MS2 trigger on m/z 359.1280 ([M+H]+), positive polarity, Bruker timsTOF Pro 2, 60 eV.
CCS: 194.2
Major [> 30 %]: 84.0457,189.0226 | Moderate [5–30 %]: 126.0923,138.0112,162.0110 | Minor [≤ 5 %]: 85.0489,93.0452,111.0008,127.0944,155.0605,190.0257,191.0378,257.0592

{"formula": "C18H19ClN4O2", "groups": "amide; lactam; benzene ring; pyrimidine; aryl chloride", "smiles": "CC(C)N1CC(NC(=O)c2ccnc(-c3ccc(Cl)cc3)n2)CC1=O", "name": "2-(4-chlorophenyl)-N-[5-oxo-1-(propan-2-yl)pyrrolidin-3-yl]pyrimidine-4-carboxamide"}
